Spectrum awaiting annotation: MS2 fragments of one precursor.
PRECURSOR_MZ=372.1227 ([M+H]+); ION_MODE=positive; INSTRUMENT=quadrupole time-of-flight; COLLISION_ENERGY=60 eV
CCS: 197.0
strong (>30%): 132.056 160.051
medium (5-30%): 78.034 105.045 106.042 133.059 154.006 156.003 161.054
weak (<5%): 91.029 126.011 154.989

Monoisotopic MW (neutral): 371.1149. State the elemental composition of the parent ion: C18H19ClN5O2+. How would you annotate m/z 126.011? C6H5ClN+. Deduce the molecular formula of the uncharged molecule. C18H18ClN5O2. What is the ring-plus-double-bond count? 12. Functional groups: amide, benzene ring, pyridine, pyrazole, aryl chloride. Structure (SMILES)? CCCNC(=O)c1ccc(NC(=O)c2cnc3n[nH]c(C)c3c2)cc1Cl. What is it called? N-[3-chloro-4-(propylcarbamoyl)phenyl]-3-methyl-2H-pyrazolo[3,4-b]pyridine-5-carboxamide.
